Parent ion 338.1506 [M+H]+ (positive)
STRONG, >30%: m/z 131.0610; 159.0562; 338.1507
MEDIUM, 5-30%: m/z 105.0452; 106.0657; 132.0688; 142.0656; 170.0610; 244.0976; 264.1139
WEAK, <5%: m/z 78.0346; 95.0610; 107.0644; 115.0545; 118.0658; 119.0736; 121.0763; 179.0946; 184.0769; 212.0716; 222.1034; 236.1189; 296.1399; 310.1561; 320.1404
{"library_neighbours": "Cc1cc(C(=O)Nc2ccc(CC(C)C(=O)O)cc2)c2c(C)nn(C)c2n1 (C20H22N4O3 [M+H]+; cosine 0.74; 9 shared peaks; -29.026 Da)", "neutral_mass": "337.1426", "formula": "C19H19N3O3", "precursor_ion": "C19H20N3O3+", "smiles": "COC(=O)CCc1ccc(NCc2cc(=O)n3ccccc3n2)cc1", "name": "methyl 3-{4-[({4-oxo-4H-pyrido[1,2-a]pyrimidin-2-yl}methyl)amino]phenyl}propanoate", "instrument": "Bruker timsTOF Pro 2", "collision_energy": "20/40/60 eV combined", "ccs": "176.0"}
